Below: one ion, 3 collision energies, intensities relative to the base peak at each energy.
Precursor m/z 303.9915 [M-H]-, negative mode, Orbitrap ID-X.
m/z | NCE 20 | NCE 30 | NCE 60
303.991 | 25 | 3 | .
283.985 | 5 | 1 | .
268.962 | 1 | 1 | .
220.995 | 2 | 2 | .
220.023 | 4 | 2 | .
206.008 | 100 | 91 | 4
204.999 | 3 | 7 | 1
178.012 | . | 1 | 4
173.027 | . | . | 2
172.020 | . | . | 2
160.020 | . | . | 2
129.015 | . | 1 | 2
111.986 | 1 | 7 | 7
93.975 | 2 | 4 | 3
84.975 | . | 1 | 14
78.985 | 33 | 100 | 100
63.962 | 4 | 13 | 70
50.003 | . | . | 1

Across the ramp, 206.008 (C10H5FNOS-) is the base peak at the low end and 78.985 (CH3O2S-) at the high end.
FRAGMENTS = 206.008 C10H5FNOS-; 78.985 CH3O2S-; 63.962 O2S-
FORMULA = C11H9F2NO3S2
SMILES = CS(=O)(=O)Nc1sccc1Oc1ccc(F)cc1F
